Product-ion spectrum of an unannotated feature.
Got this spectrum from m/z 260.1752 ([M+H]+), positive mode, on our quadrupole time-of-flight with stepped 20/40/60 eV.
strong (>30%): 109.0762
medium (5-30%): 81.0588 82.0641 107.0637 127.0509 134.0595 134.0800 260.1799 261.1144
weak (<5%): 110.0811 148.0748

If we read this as [M+H]+, the neutral should be 260.1752 - 1.0073 = 259.1679 Da.
Got 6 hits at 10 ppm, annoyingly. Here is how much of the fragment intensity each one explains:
C15H21N3O -2.1 ppm, 78%
C8H18FN9 +3.9 ppm, 78%
C12H22FN3O2 -6.5 ppm, 73%
Candidates C15H21N3O and C8H18FN9 share identical fragment coverage; final call C15H21N3O (-2.1 ppm, RDBE 7).
Explaining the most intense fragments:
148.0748 C9H10NO+, loss of C6H12N2
134.0595 C8H8NO+, loss of C7H14N2
109.0762 C6H9N2+, loss of C9H13NO
Formula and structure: C15H21N3O; c1ccc(OCC)c(N(C)Cc2cn(C)nc2C)c1
